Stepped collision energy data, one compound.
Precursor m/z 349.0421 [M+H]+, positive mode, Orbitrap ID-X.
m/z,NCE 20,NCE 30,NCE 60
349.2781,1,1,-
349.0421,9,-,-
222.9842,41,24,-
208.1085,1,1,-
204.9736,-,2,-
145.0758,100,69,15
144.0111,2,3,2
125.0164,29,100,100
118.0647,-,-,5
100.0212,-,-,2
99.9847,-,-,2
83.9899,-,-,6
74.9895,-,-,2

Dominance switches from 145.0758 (C9H9N2+) to 125.0164 (C5H5N2S+) across the collision energy range.
fragments	145.0758 C9H9N2+, 125.0164 C5H5N2S+
formula	C14H12N4O3S2
smiles	Cc1ncc(C(=O)NS(=O)(=O)c2cnn(-c3ccccc3)c2)s1
